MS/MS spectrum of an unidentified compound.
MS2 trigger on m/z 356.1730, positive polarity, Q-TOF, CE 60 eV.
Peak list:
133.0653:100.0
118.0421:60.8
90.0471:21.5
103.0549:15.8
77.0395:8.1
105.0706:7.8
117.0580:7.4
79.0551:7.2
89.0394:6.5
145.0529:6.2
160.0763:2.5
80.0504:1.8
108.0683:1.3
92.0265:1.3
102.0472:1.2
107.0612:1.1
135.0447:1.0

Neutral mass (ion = [M+H]+): 356.1730 - 1.0073 = 355.1657 Da.
Accurate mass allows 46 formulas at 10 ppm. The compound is C18H21N5O3 (+3.6 ppm, 11 rings plus double bonds).
Formulas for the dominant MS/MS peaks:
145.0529 C7H5N4+, loss of C11H17NO3
118.0421 C6H4N3+, loss of C12H18N2O3
117.0580 C8H7N+, loss of C10H15N4O3
90.0471 C7H6+, loss of C11H16N5O3
89.0394 C7H5+, loss of C11H17N5O3
79.0551 C6H7+, loss of C12H15N5O3
77.0395 C6H5+, loss of C12H17N5O3; phenyl
Candidate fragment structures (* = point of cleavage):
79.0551 *c1ccc(*)cc1
77.0395 *c1ccc(*)cc1
Structure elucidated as COc1ccc(-c2nc(CN3CC(OC)C(c4c[nH]nn4)C3)co2)cc1; its formula is C18H21N5O3.
